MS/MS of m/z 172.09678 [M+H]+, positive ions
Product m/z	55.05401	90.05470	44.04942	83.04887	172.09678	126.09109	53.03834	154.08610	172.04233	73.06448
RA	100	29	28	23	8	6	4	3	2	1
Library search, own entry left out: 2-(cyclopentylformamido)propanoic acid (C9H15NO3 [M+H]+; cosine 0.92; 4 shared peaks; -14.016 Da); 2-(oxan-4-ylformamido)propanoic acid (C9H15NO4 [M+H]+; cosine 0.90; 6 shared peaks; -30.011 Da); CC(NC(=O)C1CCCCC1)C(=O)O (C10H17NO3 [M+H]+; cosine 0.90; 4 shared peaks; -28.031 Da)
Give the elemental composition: C8H13NO3
What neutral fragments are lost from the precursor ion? CH2O2 (formic acid (or H2O + CO)) to 126.09109
Count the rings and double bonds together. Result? 3
Candidate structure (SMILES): CC(NC(=O)C1CCC1)C(=O)O
MS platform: Orbitrap ID-X, MSn scans merged into one pseudo-MS2
CE: merged NCE 15/20/40/60
